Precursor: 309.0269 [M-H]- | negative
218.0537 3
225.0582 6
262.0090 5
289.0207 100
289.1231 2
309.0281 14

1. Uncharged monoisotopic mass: 310.0336
2. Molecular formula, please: C12H8F2N4O2S
3. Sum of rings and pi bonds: 10
4. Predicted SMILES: O=S(=O)(Nc1ccc2nncn2c1)c1ccc(F)cc1F
5. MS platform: Bruker timsTOF Pro 2
6. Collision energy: 20 eV
7. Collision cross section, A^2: 161.7
